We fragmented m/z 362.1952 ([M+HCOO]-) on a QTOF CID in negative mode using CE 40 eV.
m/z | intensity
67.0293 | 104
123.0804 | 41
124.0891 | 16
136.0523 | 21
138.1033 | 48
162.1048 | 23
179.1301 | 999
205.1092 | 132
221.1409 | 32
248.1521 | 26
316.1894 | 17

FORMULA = C15H23N7O
PRECURSOR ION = C16H24N7O3-
FRAGMENTS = 221.1409 C11H17N4O-; 205.1092 C10H13N4O-; 179.1301 C9H15N4-; 138.1033 C7H12N3-; 67.0293 C3H3N2-
SMILES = CC(C)c1nc2n(n1)CC(NC(=O)NCCn1cccn1)CC2
